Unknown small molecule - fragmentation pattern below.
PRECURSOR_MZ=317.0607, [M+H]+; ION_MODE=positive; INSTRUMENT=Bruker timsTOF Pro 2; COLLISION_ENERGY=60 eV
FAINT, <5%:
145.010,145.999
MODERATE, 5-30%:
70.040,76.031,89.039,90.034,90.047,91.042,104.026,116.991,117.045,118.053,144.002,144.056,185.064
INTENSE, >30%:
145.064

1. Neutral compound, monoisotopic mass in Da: 316.0527
2. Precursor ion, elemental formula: C15H11ClFN4O+
3. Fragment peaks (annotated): 144.002 C6H4ClFN+; 90.034 C6H4N+; 70.040 C2H4N3+
4. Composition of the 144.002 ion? C6H4ClFN+
5. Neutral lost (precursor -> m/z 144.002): C9H7N3O
6. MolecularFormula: C15H10ClFN4O
7. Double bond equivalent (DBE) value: 12
8. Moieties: amide; benzene ring; aryl fluoride; aryl chloride
9. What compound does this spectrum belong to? N-(4-chloro-2-fluorophenyl)-4-(1H-1,2,4-triazol-1-yl)benzamide
10. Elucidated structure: O=C(Nc1ccc(Cl)cc1F)c1ccc(-n2cncn2)cc1
